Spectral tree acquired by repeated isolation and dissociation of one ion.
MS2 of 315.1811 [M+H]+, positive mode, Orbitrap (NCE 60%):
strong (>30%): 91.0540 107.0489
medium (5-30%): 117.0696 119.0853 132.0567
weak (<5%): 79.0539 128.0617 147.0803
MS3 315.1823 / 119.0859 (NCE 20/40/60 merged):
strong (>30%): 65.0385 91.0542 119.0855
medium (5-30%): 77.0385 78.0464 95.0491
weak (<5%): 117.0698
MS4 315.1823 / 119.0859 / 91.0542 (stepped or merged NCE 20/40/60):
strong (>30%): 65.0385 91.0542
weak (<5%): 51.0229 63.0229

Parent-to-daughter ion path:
C17H23N4O2+, minus C8H12N4O2 gives C9H11+, minus C2H4 gives C7H7+
Q: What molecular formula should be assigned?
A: C17H22N4O2
Q: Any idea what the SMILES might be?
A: c1ccc(OC2CC2)c(Cn2cc(CN3CCOCC3)nn2)c1
